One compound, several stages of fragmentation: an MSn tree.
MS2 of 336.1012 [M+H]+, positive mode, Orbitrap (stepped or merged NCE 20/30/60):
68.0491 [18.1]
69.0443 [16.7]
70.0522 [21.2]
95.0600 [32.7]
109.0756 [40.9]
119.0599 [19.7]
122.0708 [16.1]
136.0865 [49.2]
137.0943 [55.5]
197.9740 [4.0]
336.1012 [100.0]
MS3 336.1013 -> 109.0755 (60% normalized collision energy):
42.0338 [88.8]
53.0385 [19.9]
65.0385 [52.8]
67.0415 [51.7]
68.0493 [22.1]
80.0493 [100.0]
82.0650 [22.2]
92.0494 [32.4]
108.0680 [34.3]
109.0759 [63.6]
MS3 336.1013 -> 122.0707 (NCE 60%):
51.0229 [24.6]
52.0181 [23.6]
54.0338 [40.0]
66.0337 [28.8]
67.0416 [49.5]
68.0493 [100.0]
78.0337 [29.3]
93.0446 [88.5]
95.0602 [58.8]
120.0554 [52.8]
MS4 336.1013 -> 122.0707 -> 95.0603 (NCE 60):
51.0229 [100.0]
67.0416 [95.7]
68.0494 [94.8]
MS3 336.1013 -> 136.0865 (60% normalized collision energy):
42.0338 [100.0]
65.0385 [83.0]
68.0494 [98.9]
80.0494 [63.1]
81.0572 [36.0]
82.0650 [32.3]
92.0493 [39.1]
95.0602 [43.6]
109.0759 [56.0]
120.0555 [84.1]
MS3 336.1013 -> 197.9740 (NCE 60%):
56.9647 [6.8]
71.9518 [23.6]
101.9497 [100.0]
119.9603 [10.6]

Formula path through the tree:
C15H18N3O4S+ -(C9H9NO4S)-> C6H9N2+
C15H18N3O4S+ -(C9H10O4S)-> C6H8N3+ -(CHN)-> C5H7N2+
C15H18N3O4S+ -(C8H8O4S)-> C7H10N3+
Formula	C15H17N3O4S
Smiles	Cn1cc(NS(=O)(=O)c2ccc(CC(=O)O)cc2)c(C2CC2)n1
